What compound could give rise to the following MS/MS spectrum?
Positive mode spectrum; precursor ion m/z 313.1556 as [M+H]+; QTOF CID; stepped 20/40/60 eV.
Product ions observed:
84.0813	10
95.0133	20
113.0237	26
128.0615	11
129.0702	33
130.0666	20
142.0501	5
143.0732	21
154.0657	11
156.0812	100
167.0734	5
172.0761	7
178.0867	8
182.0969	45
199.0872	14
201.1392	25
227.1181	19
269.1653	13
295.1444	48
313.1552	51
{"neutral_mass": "312.1474", "precursor_ion": "C18H21N2O3+", "fragments": "295.1444 C18H19N2O2+; 201.1392 C13H17N2+; 182.0969 C13H12N+; 156.0812 C11H10N+; 143.0732 C10H9N+; 130.0666 C9H8N+; 129.0702 C10H9+; 113.0237 C5H5O3+", "neutral_losses": "H2O (water) to 295.1444", "diagnostic_ions": "130.0666 = indolylmethyl (quinolinium)", "formula": "C18H20N2O3", "rdbe": "10", "groups": "carboxylic acid, amide, benzene ring, indole, piperidine", "smiles": "O=C(O)C1(C(=O)N2CCC(c3c[nH]c4ccccc34)CC2)CC1"}
